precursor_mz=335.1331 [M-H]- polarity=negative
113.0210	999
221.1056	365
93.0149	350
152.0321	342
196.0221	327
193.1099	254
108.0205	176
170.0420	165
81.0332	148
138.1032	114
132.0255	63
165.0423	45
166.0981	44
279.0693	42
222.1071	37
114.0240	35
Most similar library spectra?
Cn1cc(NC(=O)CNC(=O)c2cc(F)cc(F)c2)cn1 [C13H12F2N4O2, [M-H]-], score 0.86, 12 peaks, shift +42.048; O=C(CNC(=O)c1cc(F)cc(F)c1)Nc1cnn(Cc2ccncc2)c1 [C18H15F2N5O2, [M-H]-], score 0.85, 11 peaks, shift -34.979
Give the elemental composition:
C16H18F2N4O2
Determine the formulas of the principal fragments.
221.1056 C10H13N4O2-, 113.0210 C6H3F2-, 93.0149 C6H2F-
Candidate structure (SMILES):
Fc1cc(F)cc(C(=O)NCC(=O)Nc2cnn(C(C)(C)C)c2)c1
Instrument:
Bruker timsTOF Pro 2
Collision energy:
40 eV
CCS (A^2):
186.3
